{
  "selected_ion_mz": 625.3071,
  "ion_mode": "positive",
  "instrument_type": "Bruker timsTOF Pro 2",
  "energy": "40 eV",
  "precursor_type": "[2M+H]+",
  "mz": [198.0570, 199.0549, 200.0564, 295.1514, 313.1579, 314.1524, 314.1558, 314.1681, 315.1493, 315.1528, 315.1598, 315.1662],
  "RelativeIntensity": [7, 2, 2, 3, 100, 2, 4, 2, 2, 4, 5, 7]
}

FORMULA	C15H24N2O3S
PRECURSOR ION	C30H49N4O6S2+
FRAGMENTS	313.1579 C15H25N2O3S+; 198.0570 C9H12NO2S+
SMILES	CC(NCc1ccc(S(=O)(=O)N(C)C)cc1)C1CCCO1
